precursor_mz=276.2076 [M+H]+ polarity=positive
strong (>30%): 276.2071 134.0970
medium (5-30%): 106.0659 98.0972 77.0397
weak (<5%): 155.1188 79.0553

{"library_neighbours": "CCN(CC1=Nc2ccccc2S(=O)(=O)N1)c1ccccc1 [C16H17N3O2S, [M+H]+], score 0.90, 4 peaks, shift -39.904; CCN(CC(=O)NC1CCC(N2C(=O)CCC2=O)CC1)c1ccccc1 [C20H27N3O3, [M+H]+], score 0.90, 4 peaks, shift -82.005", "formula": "C16H25N3O", "diagnostic_ions": "77.0397 = phenyl", "groups": "amide; tertiary amine; aniline nitrogen; benzene ring; piperidine", "smiles": "CCN(CC(=O)NC1CCCN(C)C1)c1ccccc1", "instrument": "Bruker timsTOF Pro 2", "collision_energy": "stepped 20/40/60 eV", "ccs": "167.0"}
